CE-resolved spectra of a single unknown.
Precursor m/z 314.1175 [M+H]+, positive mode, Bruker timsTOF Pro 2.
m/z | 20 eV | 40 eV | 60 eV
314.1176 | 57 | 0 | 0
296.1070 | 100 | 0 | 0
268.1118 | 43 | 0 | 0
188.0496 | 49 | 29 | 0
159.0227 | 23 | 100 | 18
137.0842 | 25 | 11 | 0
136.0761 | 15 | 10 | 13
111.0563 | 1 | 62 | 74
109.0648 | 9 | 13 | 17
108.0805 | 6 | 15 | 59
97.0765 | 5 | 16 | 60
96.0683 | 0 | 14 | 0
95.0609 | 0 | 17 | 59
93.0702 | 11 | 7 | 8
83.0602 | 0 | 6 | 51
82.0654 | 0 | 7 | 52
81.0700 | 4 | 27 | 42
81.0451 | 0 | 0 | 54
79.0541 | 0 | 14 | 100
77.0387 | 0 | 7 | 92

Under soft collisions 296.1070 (C13H18N3O3S+) leads; under hard collisions 79.0541 (C6H7+) leads.
1. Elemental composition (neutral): C13H19N3O4S
2. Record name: 6-[(1,4-dimethyl-1H-pyrazol-5-yl)sulfonyl]-6-azaspiro[2.5]octane-1-carboxylic acid
3. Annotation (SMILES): Cc1cnn(C)c1S(=O)(=O)N1CCC2(CC1)CC2C(=O)O
